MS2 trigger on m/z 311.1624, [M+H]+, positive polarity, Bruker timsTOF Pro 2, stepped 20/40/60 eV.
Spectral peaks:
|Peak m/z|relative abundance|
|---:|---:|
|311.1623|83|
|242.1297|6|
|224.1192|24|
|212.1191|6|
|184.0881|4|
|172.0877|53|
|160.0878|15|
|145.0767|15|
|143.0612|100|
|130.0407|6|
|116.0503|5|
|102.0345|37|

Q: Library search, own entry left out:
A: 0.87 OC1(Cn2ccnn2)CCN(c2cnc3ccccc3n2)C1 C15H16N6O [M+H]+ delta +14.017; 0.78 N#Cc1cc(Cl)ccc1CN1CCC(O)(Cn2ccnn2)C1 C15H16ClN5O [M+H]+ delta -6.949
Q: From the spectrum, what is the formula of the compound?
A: C16H18N6O
Q: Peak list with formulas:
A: 224.1192 C14H14N3+; 172.0877 C10H10N3+; 143.0612 C9H7N2+
Q: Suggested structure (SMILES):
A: Cc1nc2ccccc2nc1N1CCC(O)(Cn2ccnn2)C1
Q: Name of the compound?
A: 1-(3-methylquinoxalin-2-yl)-3-[(1H-1,2,3-triazol-1-yl)methyl]pyrrolidin-3-ol
